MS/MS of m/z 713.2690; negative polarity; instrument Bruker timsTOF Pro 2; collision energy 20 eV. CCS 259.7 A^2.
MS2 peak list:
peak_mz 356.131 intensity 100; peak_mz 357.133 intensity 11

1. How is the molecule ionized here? [2M-H]-
2. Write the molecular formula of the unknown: C20H20FNO4
3. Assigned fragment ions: 356.131 C20H19FNO4-
